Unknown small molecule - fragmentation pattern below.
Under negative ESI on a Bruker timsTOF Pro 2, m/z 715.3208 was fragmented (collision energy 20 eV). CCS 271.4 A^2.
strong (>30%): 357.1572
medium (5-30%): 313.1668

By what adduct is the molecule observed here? [2M-H]-. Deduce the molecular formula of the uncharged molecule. C18H22N4O4. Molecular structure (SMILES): Cc1cc(N2CCC(N(C)C(=O)c3ccc(C(=O)O)o3)CC2)nc(C)n1.
